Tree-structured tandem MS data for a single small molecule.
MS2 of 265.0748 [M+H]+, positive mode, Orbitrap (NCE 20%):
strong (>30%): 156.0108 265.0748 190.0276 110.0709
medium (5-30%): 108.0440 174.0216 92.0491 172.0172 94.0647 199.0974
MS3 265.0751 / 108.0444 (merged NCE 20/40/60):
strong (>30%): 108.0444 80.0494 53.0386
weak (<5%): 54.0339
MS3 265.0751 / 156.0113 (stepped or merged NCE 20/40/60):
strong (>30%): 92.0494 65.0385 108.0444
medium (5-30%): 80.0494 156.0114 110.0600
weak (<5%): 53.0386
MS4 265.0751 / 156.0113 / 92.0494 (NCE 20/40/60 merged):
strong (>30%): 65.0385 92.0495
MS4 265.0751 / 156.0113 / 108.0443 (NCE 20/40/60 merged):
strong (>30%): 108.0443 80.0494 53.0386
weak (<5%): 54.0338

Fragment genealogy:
C11H13N4O2S+, minus C5H7N3 gives C6H6NO2S+, minus O2S gives C6H6N+
C11H13N4O2S+, minus C5H7N3 gives C6H6NO2S+, minus OS gives C6H6NO+
FORMULA	C11H12N4O2S
SMILES	c1(NS(=O)(=O)c2ccc(N)cc2)nccc(C)n1
NAME	sulfamerazine
